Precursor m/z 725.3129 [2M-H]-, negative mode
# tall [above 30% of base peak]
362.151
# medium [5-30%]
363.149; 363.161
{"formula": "C21H21N3O3", "instrument": "Bruker timsTOF Pro 2", "collision_energy": "60 eV", "ccs": "259.7"}
